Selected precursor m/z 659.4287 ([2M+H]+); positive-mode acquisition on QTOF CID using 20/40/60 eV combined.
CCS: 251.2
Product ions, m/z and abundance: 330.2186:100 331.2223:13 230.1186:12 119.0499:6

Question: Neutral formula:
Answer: C19H27N3O2
Question: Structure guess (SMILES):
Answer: NC1CCCN(C(=O)C2CCCN(C(=O)c3ccc(C)cc3)C2)C1
